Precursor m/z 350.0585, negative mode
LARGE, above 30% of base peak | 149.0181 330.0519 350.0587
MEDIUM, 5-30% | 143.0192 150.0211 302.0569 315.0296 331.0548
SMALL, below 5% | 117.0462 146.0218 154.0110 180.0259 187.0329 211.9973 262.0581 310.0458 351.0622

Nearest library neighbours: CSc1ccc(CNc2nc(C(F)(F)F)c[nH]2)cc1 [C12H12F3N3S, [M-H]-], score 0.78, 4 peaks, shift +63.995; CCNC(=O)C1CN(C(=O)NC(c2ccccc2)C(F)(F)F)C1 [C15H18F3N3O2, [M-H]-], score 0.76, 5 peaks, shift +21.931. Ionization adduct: [M-H]-. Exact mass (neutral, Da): 351.0653. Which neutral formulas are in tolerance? C9H12F2N7O4P (+0.4 ppm), C16H12F3N3OS (+1.3 ppm), C13H16F3N3OS2 (-8.3 ppm), C18H11ClFN5 (-8.3 ppm); 111 CHNOPSFCl formulas within 10 ppm. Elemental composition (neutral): C16H12F3N3OS. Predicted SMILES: CC(Sc1ncc2ccccn12)C(=O)Nc1ccc(F)c(F)c1F. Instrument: Bruker timsTOF Pro 2. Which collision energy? 20 eV. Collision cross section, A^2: 170.8.
